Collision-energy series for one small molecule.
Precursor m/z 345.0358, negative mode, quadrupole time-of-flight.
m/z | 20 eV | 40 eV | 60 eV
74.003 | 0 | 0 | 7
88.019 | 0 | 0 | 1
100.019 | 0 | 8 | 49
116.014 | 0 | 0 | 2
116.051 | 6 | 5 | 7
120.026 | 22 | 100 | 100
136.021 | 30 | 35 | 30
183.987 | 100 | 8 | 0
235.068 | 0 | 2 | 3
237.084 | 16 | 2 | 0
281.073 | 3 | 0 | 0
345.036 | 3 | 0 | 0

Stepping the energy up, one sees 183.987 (C7H3FNO2S-) lose its lead to 120.026 (C7H3FN-).
{"adduct": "[M-H]-", "formula": "C16H11FN2O4S", "smiles": "N#Cc1ccc(S(=O)(=O)N2c3ccccc3CC2C(=O)O)cc1F"}
